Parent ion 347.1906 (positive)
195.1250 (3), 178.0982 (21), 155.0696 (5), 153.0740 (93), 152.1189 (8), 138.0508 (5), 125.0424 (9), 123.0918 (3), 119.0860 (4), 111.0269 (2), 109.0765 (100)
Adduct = [M+H]+
Candidate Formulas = C12H25F3N4O4 (+1.5 ppm), C18H26N4OS (+1.7 ppm), C19H27N2O2P (+6.7 ppm); 39 CHNOPSFCl formulas within 10 ppm
Formula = C18H26N4OS
Precursor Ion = C18H27N4OS+
Groups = urea, thiophene, pyrazole
Smiles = CCc1sc(C(C)NC(=O)N2CCCc3c(cnn3C)C2)cc1C
Name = N-[1-(5-ethyl-4-methylthiophen-2-yl)ethyl]-1-methyl-1H,4H,5H,6H,7H,8H-pyrazolo[4,3-c]azepine-5-carboxamide
Instrument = Bruker timsTOF Pro 2
Collision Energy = 40 eV
Ccs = 181.9
